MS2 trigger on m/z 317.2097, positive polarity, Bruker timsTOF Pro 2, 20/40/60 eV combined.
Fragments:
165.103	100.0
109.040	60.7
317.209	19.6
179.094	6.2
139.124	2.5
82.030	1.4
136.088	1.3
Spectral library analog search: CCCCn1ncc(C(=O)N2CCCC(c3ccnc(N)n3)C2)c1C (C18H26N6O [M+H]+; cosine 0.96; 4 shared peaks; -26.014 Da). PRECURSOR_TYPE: [M+H]+. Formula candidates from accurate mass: C15H29ClN4O (-1.8 ppm), C10H26F2N6O3 (-3.2 ppm), C16H24N6O (+4.0 ppm), C15H28N2O5 (+8.2 ppm); 16 CHNOPSFCl formulas within 10 ppm. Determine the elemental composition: C16H24N6O. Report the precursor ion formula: C16H25N6O+. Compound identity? 3-[(2S)-1-(1-butyl-3-methyl-1H-pyrazole-4-carbonyl)pyrrolidin-2-yl]-5-methyl-1H-1,2,4-triazole. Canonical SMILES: CCCCn1cc(C(=O)N2CCCC2c2n[nH]c(C)n2)c(C)n1.
